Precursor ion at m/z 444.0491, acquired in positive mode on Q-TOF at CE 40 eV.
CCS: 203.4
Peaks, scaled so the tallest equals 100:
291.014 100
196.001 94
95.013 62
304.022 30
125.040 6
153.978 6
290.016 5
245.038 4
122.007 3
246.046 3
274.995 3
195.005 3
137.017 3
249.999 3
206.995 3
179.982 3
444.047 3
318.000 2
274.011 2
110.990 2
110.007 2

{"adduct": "[M+H]+", "formula": "C20H14FN3O4S2", "smiles": "O=C(COc1ccccc1F)Nc1nc(-c2cccs2)c(NC(=O)c2ccco2)s1"}
